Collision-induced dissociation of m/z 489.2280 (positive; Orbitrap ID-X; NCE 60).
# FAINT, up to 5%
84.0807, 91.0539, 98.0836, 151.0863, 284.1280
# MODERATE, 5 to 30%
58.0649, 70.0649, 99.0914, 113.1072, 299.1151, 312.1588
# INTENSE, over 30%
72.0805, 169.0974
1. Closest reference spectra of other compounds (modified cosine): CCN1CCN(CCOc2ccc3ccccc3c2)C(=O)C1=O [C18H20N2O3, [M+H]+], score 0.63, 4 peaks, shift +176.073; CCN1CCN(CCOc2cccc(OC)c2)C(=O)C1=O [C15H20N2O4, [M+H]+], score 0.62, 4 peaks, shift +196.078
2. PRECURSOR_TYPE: [M+H]+
3. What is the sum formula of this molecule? C23H32N6O4S
4. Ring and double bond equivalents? 11
5. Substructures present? tertiary amine; sulfonamide; benzene ring; piperazine; imidazole
6. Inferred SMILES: CCCc1nc(C)c2c(=O)nc(-c3cc(S(=O)(=O)N4CCN(CC)CC4)ccc3OCC)[nH]n12
